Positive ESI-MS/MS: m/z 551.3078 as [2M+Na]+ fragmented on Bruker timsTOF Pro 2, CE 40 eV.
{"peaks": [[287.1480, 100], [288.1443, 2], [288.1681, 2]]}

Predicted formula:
C13H20N4O2
